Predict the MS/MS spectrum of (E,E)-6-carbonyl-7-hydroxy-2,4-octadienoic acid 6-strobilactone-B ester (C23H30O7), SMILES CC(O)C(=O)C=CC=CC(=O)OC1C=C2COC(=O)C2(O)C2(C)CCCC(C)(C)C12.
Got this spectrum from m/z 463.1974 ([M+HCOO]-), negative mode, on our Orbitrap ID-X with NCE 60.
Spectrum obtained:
44.9978 100 CHO2-
69.0342 8 C4H5O-
81.0343 13 C5H5O-
83.0499 20 C5H7O-
97.0656 9 C6H9O-
107.0503 11 C7H7O-
